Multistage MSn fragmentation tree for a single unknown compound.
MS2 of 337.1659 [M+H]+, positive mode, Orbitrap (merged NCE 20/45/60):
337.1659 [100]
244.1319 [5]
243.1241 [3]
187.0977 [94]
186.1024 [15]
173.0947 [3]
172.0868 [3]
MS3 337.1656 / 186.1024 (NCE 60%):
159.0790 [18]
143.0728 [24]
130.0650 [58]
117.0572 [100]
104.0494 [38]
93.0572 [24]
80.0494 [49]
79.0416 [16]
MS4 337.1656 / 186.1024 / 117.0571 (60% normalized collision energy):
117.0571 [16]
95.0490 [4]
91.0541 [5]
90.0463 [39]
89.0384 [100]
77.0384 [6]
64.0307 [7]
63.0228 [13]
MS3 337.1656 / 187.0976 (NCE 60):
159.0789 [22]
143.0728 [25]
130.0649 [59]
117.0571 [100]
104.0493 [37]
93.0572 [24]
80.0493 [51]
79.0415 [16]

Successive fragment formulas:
C19H21N4O2+, minus C9H10O2 gives C10H11N4+
Elemental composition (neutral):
C19H20N4O2
Annotated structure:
c1cc(-c2cc(CNC(=O)C(C)Oc3ccccc3)n(C)n2)ccn1
